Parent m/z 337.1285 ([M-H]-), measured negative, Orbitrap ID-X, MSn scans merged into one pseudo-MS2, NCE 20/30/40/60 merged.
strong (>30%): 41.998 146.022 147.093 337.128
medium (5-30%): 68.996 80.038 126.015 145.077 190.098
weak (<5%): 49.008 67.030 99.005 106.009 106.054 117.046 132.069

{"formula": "C16H17F3N4O", "smiles": "O=C(c1ncccc1C(F)(F)F)N1CCC(Cc2ncc[nH]2)CC1"}
